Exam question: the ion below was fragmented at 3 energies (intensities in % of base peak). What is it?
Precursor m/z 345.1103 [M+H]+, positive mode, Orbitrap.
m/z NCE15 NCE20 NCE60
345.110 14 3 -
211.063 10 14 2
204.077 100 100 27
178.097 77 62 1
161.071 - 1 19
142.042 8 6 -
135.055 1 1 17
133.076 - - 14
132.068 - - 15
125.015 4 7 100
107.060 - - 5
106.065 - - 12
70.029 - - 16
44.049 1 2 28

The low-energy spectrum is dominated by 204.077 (C10H10N3O2+), the high-energy spectrum by 125.015 (C7H6Cl+).
- Which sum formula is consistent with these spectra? C17H17ClN4O2
- Please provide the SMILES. n1cc(-c2ccoc2)cn1CCNC(=O)NCc1ccc(Cl)cc1
